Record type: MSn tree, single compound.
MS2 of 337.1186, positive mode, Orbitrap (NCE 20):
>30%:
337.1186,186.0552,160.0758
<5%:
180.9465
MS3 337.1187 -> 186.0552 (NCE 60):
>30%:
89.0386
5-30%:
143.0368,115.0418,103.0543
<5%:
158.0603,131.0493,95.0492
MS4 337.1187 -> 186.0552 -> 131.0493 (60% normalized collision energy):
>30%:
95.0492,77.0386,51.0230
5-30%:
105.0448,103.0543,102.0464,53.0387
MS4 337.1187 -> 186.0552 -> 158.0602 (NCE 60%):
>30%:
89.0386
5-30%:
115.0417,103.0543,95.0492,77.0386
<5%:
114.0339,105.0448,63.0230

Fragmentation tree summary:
C19H17N2O4+ -(C8H9NO2)-> C11H8NO2+ -(C2HNO)-> C9H7O+
C19H17N2O4+ -(C8H9NO2)-> C11H8NO2+ -(CO)-> C10H8NO+
ADDUCT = [M+H]+
FORMULA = C19H16N2O4
NAME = CeMMEC1
SMILES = Cn1cc(C(=O)Nc2ccc3c(c2)OCCO3)c2ccccc2c1=O
